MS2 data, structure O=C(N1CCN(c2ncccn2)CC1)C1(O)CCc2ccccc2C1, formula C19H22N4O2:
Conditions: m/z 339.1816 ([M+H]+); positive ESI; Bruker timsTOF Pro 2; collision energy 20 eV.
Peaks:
intense, 30-100% | 165.1142 191.0935
moderate, 5-30% | 147.0814 157.0653 339.1826
faint, 0-5% | 122.0722 149.0831 163.0985 321.1713
